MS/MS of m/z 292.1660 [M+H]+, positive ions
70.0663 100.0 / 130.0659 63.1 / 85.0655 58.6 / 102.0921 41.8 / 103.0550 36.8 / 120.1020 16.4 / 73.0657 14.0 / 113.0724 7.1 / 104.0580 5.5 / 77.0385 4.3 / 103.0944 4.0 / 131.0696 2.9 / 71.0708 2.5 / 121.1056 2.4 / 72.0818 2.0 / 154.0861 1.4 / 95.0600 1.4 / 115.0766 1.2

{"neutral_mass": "291.1583", "formula": "C15H21N3O3", "fragments": "130.0659 C9H8N+; 85.0655 C5H9O+; 70.0663 C4H8N+", "smiles": "COCC(C)(O)CNC(=O)NC(C)c1cccc(C#N)c1", "instrument": "Bruker timsTOF Pro 2", "collision_energy": "40 eV", "ccs": "169.5"}
